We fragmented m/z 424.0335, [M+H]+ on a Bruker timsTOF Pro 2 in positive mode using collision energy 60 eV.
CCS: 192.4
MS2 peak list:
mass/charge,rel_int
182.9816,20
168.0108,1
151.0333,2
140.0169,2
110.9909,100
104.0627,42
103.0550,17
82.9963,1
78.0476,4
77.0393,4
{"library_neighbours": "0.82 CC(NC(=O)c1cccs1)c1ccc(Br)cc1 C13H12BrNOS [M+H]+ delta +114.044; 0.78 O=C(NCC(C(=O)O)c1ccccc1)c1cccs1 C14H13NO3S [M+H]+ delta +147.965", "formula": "C17H18BrN3O3S", "fragments": "182.9816 C8H8Br+, 110.9909 C5H3OS+, 104.0627 C8H8+, 103.0550 C8H7+, 77.0393 C6H5+", "smiles": "CC(NC(=O)CNC(=O)CNC(=O)c1cccs1)c1ccccc1Br", "name": "N-[1-(2-bromophenyl)ethyl]-2-{2-[(thiophen-2-yl)formamido]acetamido}acetamide"}
